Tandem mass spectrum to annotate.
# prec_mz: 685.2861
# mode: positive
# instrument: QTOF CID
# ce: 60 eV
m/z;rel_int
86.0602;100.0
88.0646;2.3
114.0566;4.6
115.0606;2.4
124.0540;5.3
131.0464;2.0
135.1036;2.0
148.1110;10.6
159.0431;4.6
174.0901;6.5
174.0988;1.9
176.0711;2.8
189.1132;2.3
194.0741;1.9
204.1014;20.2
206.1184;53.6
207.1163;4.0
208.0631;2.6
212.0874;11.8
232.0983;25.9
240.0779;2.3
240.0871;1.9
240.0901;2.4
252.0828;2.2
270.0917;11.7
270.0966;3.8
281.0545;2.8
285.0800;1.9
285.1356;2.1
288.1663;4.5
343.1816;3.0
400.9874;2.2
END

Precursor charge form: [2M+H]+. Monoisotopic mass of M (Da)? 342.1391. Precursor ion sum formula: C32H41F4N4O8+. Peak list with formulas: 232.0983 C10H15FNO4+; 204.1014 C12H14NO2+; 148.1110 C10H14N+; 114.0566 C5H8NO2+; 86.0602 C4H8NO+. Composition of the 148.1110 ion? C10H14N+. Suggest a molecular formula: C16H20F2N2O4. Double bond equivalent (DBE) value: 7. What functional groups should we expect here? amide, lactam, alcohol, benzene ring, morpholine. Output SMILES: CCN1C(=O)COC(C(=O)NCC(F)(F)CO)C1c1ccccc1.
